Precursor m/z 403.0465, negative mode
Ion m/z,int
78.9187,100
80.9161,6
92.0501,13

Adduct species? [M-H]-. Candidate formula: C19H18BrFN2O2. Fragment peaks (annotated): 92.0501 C6H6N-, 78.9187 Br-. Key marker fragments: 78.9187 = bromide. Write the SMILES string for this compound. O=C(Nc1ccccc1)C1CCN(C(=O)c2cc(F)ccc2Br)CC1. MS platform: Bruker timsTOF Pro 2. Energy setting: 60 eV. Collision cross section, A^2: 189.8.
